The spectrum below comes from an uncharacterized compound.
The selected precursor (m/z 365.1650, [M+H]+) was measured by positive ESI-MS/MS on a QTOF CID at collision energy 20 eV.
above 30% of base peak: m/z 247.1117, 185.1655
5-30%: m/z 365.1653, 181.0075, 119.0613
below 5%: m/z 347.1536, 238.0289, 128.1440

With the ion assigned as [M+H]+, the free molecule has mass 365.1650 - 1.0073 = 364.1577.
Neutral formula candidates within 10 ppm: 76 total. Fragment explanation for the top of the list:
C10H24N10OS2 +0.3 ppm, 100%
C17H21F5N2O +0.9 ppm, 100%
C17H24N4O3S +2.2 ppm, 100%
Coverage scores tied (C17H24N4O3S, C10H24N10OS2); formula set to C17H24N4O3S (+2.2 ppm, RDBE 8).
Product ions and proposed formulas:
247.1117 C10H19N2O3S+, loss of C7H6N2
185.1655 C10H21N2O+, loss of C7H4N2O2S
181.0075 C7H5N2O2S+, loss of C10H20N2O
128.1440 C8H18N+, loss of C9H7N3O3S
119.0613 C7H7N2+, loss of C10H18N2O3S
Identified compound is N-[2-oxo-2-(3-propylpiperidin-1-yl)ethyl]-1H-pyrrolo[2,3-b]pyridine-3-sulfonamide; C17H24N4O3S; c1[nH]c2ncccc2c1S(=O)(=O)NCC(=O)N1CCCC(CCC)C1
